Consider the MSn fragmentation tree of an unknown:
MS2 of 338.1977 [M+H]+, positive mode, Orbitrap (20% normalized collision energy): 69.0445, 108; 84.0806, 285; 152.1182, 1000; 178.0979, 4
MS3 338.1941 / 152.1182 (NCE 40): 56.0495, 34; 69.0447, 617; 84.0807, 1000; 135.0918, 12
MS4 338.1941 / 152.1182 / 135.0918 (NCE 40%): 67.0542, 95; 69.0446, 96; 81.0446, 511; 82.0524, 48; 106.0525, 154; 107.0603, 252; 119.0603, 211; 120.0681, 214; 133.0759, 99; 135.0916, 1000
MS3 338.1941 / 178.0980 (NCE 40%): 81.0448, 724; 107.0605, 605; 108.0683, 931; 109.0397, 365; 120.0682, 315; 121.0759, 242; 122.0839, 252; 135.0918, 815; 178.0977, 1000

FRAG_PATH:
C19H24N5O+, minus C11H10N2O gives C8H14N3+, minus H3N gives C8H11N2+
C19H24N5O+, minus C10H12N2 gives C9H12N3O+
{"formula": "C19H23N5O", "smiles": "O=C(NCCc1c[nH]c2ccccc12)N1CCCCC1c1ncc[nH]1"}
